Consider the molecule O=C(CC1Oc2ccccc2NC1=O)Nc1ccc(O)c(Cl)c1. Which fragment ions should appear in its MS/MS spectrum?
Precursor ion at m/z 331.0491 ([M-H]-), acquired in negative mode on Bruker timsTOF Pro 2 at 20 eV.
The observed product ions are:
108.046: 63, 118.030: 10, 142.006: 7, 144.046: 44, 188.036: 100, 190.051: 4, 221.996: 72, 331.050: 36
